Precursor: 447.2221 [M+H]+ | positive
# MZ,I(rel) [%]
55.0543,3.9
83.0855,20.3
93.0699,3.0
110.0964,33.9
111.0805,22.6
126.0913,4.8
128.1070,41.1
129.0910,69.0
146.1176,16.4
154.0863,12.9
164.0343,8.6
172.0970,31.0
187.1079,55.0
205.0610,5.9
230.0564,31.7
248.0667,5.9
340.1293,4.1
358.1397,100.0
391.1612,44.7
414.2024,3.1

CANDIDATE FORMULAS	C20H35ClF4N2S (+0.6 ppm), C20H37F3O3S2 (+2.7 ppm), C22H30N4O6 (-3.8 ppm), C21H38Cl2F2O3 (-4.0 ppm), C17H36ClFN4O4S (+4.1 ppm); 74 CHNOPSFCl formulas within 5 ppm
FORMULA	C22H30N4O6
PRECURSOR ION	C22H31N4O6+
NEUTRAL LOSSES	C4H8 (butene) to 391.1612
SMILES	CC(C)(C)OC(=O)Nc1ccc(-c2cc(C(=O)NCCCCCCC(=O)NO)no2)cc1
INSTRUMENT	Orbitrap ID-X
COLLISION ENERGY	NCE 20%
